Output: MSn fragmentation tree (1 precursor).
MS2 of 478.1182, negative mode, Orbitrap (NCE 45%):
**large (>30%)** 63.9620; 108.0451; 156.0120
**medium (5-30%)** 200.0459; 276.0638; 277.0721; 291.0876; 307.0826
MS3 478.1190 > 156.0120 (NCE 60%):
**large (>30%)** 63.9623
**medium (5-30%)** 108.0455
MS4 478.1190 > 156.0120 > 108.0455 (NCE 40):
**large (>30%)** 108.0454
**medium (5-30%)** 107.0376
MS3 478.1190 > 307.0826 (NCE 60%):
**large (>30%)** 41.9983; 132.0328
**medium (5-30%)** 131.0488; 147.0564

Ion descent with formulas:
C23H20N5O5S- -(C17H14N4O3)-> C6H6NO2S- -(OS)-> C6H6NO-
C23H20N5O5S- -(C7H9NO2S)-> C16H11N4O3-
{"adduct": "[M-H]-", "formula": "C23H21N5O5S", "smiles": "COc1ccccc1Oc1c(NS(=O)(=O)c2ccc(C)cn2)nc(-c2ccncc2)nc1OC", "name": "Avosentan"}
